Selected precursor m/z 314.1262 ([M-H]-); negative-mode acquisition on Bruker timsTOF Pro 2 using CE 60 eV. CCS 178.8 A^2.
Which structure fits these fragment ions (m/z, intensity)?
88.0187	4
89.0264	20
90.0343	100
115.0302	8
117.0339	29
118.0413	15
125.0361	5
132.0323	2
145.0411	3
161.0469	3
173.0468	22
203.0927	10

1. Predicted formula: C15H17N5O3
2. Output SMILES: CCCN(C(=O)c1ccc2[nH]nnc2c1)C1CC(=O)N(C)C1=O
